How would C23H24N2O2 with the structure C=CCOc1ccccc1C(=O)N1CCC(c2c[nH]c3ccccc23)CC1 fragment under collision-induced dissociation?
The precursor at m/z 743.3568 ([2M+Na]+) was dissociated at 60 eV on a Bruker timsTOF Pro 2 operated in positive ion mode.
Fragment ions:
strong (>30%): 341.127 342.134 383.173
medium (5-30%): 221.104
